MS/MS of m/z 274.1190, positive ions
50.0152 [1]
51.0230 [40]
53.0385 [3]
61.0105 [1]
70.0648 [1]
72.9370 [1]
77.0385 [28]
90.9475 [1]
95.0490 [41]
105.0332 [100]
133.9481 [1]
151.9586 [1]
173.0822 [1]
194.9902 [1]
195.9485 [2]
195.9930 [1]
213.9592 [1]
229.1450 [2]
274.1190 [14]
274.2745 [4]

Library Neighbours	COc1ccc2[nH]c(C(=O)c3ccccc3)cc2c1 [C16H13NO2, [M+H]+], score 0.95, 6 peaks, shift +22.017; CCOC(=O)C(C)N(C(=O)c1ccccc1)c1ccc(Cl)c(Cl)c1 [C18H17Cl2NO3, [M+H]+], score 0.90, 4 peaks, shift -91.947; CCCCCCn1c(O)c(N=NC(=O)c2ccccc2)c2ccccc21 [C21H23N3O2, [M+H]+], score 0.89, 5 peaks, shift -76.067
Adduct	[M+H]+
Candidate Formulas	C14H15N3O3 (+1.4 ppm), C8H21Cl2N5O (-2.2 ppm), C12H17F2N3S (+2.2 ppm); 12 CHNOPSFCl formulas within 5 ppm
Formula	C14H15N3O3
Smiles	O=C(c1ccccc1)N1CCC(c2n[nH]c(=O)o2)CC1
Instrument	Orbitrap ID-X, MSn scans merged into one pseudo-MS2
Collision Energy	stepped or merged NCE 20/30/40/60
